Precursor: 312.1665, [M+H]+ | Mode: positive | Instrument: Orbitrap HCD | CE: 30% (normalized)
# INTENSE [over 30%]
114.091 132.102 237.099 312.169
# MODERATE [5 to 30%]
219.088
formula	C13H21N5O4
smiles	CN(CCO)CC(O)Cn1cnc2c1c(=O)n(C)c(=O)n2C
name	Xanthinol
